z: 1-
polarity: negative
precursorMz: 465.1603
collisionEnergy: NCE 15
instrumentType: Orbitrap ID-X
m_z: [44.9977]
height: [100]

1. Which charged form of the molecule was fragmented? [M+HCOO]-
2. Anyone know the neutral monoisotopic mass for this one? 420.1620
3. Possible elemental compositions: C23H24N4O2S (+0.2 ppm), C19H29FO7S (+0.7 ppm), C12H24ClF3N8O3 (+2.1 ppm); 87 CHNOPSFCl formulas within 5 ppm
4. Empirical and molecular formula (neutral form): C23H24N4O2S
5. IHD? 14
6. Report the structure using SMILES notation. Cc1ccccc1CN(c1ccc(C(C)C)cc1)S(=O)(=O)c1cccn2cnnc12
